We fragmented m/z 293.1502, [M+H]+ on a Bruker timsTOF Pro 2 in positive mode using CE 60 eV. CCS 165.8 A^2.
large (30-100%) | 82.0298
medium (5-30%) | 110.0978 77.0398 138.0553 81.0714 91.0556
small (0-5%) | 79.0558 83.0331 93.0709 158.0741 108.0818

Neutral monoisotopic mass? 292.1423
Proposed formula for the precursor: C15H21N2O4+
Fragment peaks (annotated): 110.0978 C7H12N+, 82.0298 C4H4NO+, 77.0398 C6H5+
Fragment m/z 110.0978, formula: C7H12N+
Assign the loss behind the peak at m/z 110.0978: C8H9NO4
So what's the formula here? C15H20N2O4
Total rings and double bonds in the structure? 7
Which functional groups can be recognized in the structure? carboxylic acid; amide; pyrrolidine
Compound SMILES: CCc1onc(C)c1C(=O)N1CC2CCCC2(C(=O)O)C1
